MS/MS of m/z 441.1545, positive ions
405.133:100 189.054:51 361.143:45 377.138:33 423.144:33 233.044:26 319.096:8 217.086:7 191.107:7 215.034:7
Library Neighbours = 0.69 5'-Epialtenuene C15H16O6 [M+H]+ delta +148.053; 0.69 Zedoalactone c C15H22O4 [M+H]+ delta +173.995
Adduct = [M+H]+
Neutral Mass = 440.1471
Candidate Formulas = C24H24O8 (+0.2 ppm), C18H22F6N4S (+0.7 ppm), C18H17FN10O3 (+0.7 ppm), C10H27ClF2N10OS2 (+1.1 ppm), C16H28F4O7S (-4.5 ppm); 126 CHNOPSFCl formulas within 5 ppm
Formula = C24H24O8
Fragments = 423.144 C24H23O7+; 405.133 C24H21O6+; 377.138 C23H21O5+; 361.143 C23H21O4+; 319.096 C20H15O4+; 233.044 C12H9O5+; 217.086 C13H13O3+; 189.054 C11H9O3+
Class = Phenylpropanoids and polyketides / Depsides and depsidones
Np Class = Polyketides; Aromatic polyketides; Depsidones
Smiles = CC=C(C)c1cc(OC)c(C)c2c1Oc1c(CO)c(O)cc(C(C)=CC(=O)O)c1C(=O)O2
Name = Auranticin A
Reported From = Pycnidiophora aurantiaca
Instrument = Orbitrap ID-X
Collision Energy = NCE 20%
